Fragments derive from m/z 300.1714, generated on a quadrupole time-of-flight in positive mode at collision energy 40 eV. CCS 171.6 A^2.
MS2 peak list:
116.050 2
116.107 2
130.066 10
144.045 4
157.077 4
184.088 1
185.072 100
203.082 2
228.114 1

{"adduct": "[M+H]+", "formula": "C17H21N3O2", "smiles": "Cc1[nH]c(-c2ccccc2)nc1C(=O)N1CCOCCC1C", "name": "5-methyl-4-(5-methyl-2-phenyl-1H-imidazole-4-carbonyl)-1,4-oxazepane"}
